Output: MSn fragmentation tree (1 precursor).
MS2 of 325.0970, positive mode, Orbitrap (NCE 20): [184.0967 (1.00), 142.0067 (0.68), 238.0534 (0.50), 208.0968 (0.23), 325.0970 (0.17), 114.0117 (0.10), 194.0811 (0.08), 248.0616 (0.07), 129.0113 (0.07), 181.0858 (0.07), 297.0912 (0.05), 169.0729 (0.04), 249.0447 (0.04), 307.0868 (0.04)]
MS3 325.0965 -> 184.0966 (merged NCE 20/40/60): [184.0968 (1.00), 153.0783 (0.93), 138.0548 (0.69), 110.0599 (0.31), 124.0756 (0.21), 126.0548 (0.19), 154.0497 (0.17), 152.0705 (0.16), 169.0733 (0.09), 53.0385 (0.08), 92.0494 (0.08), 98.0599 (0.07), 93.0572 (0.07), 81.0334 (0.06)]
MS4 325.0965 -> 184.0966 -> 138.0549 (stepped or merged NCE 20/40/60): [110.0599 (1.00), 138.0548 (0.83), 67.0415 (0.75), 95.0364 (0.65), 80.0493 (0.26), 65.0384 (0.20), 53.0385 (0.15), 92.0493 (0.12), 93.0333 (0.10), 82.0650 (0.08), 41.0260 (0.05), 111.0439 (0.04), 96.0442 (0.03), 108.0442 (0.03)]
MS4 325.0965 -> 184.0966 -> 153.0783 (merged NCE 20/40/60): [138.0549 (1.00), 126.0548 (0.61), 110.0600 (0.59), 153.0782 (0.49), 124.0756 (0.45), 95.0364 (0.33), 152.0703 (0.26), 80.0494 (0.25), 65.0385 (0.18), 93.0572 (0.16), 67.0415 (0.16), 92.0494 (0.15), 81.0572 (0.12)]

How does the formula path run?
C13H17N4O4S+ -(C4H3N3OS)-> C9H14NO3+ -(C2H6O)-> C7H8NO2+
C13H17N4O4S+ -(C4H3N3OS)-> C9H14NO3+ -(CH3O)-> C8H11NO2+
ADDUCT: [M+H]+
FORMULA: C13H16N4O4S
SMILES: COc1cc(NC(=O)CSc2cn[nH]n2)cc(OC)c1OC
